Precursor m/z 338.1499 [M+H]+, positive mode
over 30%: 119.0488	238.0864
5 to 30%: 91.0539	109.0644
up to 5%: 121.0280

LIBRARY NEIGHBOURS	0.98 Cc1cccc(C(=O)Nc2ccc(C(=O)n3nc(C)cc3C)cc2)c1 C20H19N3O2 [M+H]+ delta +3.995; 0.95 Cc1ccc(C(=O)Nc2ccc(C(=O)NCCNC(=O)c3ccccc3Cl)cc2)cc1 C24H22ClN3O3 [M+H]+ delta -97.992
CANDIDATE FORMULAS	C19H19N3O3 (-0.1 ppm), C14H20ClN7O (+2.5 ppm), C14H19F4N3O2 (+3.8 ppm); 25 CHNOPSFCl formulas within 5 ppm
FORMULA	C19H19N3O3
PRECURSOR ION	C19H20N3O3+
SMILES	c1ccc(C(=O)Nc2ccc(C(=O)NNC(=O)C3CC3)cc2)c(C)c1
INSTRUMENT	Orbitrap ID-X
COLLISION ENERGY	stepped or merged NCE 15/20/60
